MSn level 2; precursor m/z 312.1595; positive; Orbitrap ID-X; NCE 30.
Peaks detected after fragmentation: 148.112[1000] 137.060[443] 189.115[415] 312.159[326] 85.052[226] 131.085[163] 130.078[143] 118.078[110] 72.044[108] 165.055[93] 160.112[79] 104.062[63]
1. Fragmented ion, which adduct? [M+H]+
2. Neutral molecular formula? C19H21NO3
3. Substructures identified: amide, methoxy, benzene ring, pyrrolidine
4. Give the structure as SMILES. c1cc(OCC(=O)N2CCC(c3ccccc3)C2)ccc1OC
